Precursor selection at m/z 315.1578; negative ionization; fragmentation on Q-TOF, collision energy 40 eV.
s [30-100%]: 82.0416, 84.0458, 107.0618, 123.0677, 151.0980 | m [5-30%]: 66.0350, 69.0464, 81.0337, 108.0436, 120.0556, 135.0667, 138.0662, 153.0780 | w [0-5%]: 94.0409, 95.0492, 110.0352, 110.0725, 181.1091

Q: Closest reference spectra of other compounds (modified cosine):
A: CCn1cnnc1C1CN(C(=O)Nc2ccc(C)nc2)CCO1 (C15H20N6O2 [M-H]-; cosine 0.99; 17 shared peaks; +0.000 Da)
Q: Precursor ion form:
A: [M-H]-
Q: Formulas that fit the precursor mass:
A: C15H20N6O2 (+1.0 ppm), C20H25FS (-3.2 ppm), C14H25ClN4O2 (-4.8 ppm), C16H29O2PS (+7.9 ppm), C12H24N6O2S (-9.7 ppm); 31 CHNOPSFCl formulas within 10 ppm
Q: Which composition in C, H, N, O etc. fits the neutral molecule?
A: C15H20N6O2
Q: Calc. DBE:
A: 9
Q: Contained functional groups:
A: urea, pyridine, morpholine
Q: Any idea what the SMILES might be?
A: CCn1cnnc1C1CN(C(=O)Nc2cncc(C)c2)CCO1
